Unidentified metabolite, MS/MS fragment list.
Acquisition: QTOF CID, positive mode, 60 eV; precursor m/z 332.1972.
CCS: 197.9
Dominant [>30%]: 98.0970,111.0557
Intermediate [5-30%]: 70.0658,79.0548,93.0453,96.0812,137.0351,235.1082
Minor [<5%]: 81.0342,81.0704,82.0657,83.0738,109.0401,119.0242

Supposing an [M+H]+ ion, M works out to 332.1972 - 1.0073 = 331.1899 Da.
Filtering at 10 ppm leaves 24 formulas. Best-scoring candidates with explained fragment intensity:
C18H25N3O3 +1.0 ppm, 90%
C13H26ClN7O +3.6 ppm, 79%
C12H26N7O2P +4.1 ppm, 78%
C11H22FN9O2 +5.7 ppm, 77%
C14H21N9O +9.1 ppm, 70%
The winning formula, C18H25N3O3, shows a +1.0 ppm deviation and RDBE 8.
Sub-formulas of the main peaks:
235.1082 C12H15N2O3+, loss of C6H11N
137.0351 C6H5N2O2+, loss of C12H21NO
111.0557 C5H7N2O+, loss of C13H19NO2
98.0970 C6H12N+, loss of C12H14N2O3
93.0453 C5H5N2+, loss of C13H21NO3
79.0548 C6H7+, loss of C12H19N3O3
70.0658 C4H8N+, loss of C14H18N2O3
Structural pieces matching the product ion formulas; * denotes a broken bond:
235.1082 *Oc1ccc(NC(=O)C2CC3CCC2O3)cn1
137.0351 *Oc1ccc(NC(*)=O)cn1
111.0557 *Nc1ccc(O*)nc1
98.0970 *C1CCN(C)CC1
The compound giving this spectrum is N-{6-[(1-methylpiperidin-4-yl)oxy]pyridin-3-yl}-7-oxabicyclo[2.2.1]heptane-2-carboxamide, C18H25N3O3, SMILES CN1CCC(Oc2ccc(NC(=O)C3CC4CCC3O4)cn2)CC1.
